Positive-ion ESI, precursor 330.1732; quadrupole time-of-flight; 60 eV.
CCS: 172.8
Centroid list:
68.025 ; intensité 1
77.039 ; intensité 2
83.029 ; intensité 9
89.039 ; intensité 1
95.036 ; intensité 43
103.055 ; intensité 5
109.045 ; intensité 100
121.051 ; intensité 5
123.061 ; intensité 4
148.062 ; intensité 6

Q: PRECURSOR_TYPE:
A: [M+H]+
Q: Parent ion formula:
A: C17H21FN5O+
Q: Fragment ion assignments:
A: 148.062 C6H6N5+, 123.061 C8H8F+, 121.051 C5H5N4+, 109.045 C7H6F+, 103.055 C8H7+
Q: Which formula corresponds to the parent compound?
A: C17H20FN5O
Q: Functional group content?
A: methoxy, aniline nitrogen, benzene ring, pyrimidine, aryl fluoride
Q: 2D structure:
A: n1cnc2nc(COC)cc(NCC(C)(C)c3ccc(F)cc3)n12
